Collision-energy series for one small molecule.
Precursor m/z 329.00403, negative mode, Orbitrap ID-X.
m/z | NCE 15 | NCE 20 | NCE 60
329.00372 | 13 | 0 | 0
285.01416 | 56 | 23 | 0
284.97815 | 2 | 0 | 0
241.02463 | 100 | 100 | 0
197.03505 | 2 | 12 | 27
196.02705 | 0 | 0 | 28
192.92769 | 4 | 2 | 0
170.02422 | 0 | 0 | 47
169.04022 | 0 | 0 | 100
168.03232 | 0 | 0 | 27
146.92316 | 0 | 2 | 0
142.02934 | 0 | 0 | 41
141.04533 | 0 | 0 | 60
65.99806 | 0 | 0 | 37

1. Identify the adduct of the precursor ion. [M-H]-
2. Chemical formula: C14H6N2O8
3. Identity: pyrroloquinoline quinone
4. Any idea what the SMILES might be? O=C(O)c1cc(C(=O)O)c2c(n1)C(=O)C(=O)c1cc(C(=O)O)[nH]c1-2
5. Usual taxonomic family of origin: Theonellidae
